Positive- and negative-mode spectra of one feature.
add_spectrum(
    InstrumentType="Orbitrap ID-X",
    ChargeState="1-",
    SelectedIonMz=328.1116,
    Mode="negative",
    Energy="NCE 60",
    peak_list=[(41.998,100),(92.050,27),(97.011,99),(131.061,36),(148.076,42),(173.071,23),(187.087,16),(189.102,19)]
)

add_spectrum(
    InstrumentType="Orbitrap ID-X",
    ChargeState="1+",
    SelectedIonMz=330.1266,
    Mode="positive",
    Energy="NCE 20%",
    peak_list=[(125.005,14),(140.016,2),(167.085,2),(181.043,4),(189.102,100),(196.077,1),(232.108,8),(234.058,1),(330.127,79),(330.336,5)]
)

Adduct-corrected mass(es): 329.1189 from 328.1116 as [M-H]-; 329.1193 from 330.1266 as [M+H]+.
{"formula": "C17H19N3O2S", "fragments": "from the [M-H]- precursor, 148.076 C9H10NO-, 131.061 C8H7N2-, 97.011 C5H5S-, 92.050 C6H6N-, 41.998 CNO-", "smiles": "CCC(=O)Nc1ccc(C(C)=NNC(=O)c2ccc(C)s2)cc1"}
